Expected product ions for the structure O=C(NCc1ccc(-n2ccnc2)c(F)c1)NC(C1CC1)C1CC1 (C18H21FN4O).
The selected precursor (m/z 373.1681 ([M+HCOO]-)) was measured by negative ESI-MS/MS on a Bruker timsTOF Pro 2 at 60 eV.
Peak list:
141.0455 100
161.0519 85
91.0302 14
90.0357 4
115.0295 4
